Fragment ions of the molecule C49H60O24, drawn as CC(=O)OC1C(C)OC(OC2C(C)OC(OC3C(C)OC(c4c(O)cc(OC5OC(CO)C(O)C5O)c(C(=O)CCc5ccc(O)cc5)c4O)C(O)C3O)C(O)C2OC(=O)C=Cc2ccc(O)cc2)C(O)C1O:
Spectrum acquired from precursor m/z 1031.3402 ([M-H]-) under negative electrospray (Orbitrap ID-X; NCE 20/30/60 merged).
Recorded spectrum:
+++, > 30 %: 233.0446 / 339.0851. ++, 5–30 %: 83.0135 / 93.0342 / 119.0500 / 149.0241 / 179.0346 / 189.0552 / 191.0344 / 204.0422 / 205.0500 / 221.0448.
